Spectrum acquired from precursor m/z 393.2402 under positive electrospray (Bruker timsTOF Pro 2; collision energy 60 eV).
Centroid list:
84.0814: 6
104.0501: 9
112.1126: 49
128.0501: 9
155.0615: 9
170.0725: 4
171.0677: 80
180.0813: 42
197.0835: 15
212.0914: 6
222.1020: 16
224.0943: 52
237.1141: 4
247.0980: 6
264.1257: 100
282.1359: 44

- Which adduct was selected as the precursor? [M+H]+
- What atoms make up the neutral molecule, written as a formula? C22H28N6O
- Translate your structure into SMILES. c1ccc(-c2cc(N3CCC(OCCN4CCCCC4)C3)n3ncnc3n2)cc1
- Which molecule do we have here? 1-{2-[(1-{5-phenyl-[1,2,4]triazolo[1,5-a]pyrimidin-7-yl}pyrrolidin-3-yl)oxy]ethyl}piperidine
